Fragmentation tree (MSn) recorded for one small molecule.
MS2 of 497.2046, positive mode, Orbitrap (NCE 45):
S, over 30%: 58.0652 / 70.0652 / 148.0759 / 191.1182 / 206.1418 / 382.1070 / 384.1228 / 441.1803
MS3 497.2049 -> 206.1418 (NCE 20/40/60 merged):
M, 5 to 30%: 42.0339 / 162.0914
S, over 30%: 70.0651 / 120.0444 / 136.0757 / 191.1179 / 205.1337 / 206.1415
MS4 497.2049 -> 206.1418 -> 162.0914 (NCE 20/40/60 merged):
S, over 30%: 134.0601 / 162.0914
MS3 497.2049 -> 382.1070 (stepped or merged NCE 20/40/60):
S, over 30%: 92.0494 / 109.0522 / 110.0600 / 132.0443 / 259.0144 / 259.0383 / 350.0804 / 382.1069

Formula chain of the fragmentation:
C25H30ClN6O3+ -(C6H13NO)-> C19H17ClN5O2+
Question: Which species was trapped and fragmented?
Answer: [M+H]+
Question: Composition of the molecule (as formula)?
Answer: C25H29ClN6O3
Question: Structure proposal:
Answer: CCC(=O)Nc1cccc(Oc2nc(Nc3ccc(N4CCN(C)CC4)cc3OC)ncc2Cl)c1
